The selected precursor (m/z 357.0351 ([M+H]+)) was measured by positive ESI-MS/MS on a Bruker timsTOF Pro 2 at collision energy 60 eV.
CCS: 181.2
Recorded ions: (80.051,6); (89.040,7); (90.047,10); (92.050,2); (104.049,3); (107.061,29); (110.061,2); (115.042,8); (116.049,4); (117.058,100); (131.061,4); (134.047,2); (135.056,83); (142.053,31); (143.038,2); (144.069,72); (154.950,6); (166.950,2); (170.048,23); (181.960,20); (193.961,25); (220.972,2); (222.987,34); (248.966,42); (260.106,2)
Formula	C16H13BrN4O
Smiles	Cc1ccncc1NC(=O)c1cn(-c2ccc(Br)cc2)cn1
